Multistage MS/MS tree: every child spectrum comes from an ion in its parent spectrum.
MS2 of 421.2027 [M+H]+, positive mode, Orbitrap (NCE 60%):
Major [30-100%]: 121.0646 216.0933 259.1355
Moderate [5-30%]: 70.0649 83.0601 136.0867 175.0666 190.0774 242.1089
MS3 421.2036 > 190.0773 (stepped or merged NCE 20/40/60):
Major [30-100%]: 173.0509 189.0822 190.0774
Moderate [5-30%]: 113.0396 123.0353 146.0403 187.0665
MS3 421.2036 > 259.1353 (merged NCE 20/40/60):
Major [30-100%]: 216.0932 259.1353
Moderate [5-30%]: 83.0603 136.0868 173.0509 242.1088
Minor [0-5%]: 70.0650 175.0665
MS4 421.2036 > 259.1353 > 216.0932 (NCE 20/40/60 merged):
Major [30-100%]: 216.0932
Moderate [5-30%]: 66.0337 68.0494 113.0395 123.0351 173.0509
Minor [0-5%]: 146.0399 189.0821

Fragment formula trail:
C24H26FN4O2+ -(C14H17NO2)-> C10H9FN3+
C24H26FN4O2+ -(C10H10O2)-> C14H16FN4+ -(C2H5N)-> C12H11FN3+
Which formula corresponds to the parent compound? C24H25FN4O2. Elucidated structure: COc1ccc(CCC(=O)N2CCN(c3ccc(-c4ccc(F)cc4)nn3)CC2)cc1.
